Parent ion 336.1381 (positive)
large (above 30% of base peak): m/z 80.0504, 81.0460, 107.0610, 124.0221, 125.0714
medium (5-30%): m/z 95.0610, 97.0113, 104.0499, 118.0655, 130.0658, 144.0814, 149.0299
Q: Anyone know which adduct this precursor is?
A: [M+H]+
Q: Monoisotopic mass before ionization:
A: 335.1304
Q: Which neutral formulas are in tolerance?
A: C12H24ClF2NO5 (-0.8 ppm), C16H21N3O3S (+1.4 ppm), C9H22FN3O9 (-9.5 ppm); 57 CHNOPSFCl formulas within 10 ppm
Q: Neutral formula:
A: C16H21N3O3S
Q: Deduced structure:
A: CCS(=O)(=O)c1ccccc1N1CCOC(Cn2cccn2)C1
Q: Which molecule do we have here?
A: 4-[2-(ethanesulfonyl)phenyl]-2-[(1H-pyrazol-1-yl)methyl]morpholine
Q: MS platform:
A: Bruker timsTOF Pro 2
Q: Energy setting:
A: 60 eV
Q: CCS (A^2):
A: 169.9
